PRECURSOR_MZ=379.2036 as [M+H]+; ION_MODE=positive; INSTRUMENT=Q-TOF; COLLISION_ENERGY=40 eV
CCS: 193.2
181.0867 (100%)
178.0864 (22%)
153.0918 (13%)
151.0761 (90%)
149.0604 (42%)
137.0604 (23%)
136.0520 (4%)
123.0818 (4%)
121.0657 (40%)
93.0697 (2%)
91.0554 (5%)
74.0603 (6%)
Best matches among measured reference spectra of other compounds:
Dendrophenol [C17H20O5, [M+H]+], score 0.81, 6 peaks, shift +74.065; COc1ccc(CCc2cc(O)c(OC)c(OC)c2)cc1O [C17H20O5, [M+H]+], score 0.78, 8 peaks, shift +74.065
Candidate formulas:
C13H27FN8O2S (+0.4 ppm), C23H26N2O3 (+5.2 ppm), C15H27F5N2O3 (+5.7 ppm); 60 CHNOPSFCl formulas within 10 ppm
Which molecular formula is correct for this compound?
C23H26N2O3
Formula, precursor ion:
C23H27N2O3+
Fragment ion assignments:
181.0867 C10H13O3+, 151.0761 C9H11O2+, 149.0604 C9H9O2+
Hallmark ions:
91.0554 = benzyl/tropylium
Total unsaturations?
12
What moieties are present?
methoxy, tertiary amine, benzene ring, indole
Can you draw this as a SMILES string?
COCOc1ccc(OC)cc1CN1CC=C(c2c[nH]c3ccccc23)CC1
